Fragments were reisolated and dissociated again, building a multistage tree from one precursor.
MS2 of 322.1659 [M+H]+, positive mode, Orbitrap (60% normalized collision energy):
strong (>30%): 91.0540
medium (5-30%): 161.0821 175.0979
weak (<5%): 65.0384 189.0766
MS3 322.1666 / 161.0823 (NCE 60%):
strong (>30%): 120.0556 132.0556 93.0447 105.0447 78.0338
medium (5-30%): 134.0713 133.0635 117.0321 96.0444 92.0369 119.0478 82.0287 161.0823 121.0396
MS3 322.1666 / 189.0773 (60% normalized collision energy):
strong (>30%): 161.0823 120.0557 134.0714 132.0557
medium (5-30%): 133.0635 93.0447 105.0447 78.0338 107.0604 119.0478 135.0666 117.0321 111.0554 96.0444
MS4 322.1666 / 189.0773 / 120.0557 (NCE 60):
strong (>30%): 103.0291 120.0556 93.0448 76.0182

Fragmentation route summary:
C18H20N5O+, minus C10H11NO gives C8H9N4+
C18H20N5O+, minus C9H11N gives C9H9N4O+, minus C3H3NO gives C6H6N3+
Formula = C18H19N5O
Smiles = Cn1c(N2CCN(Cc3ccccc3)C(=O)C2)nc2cccnc21
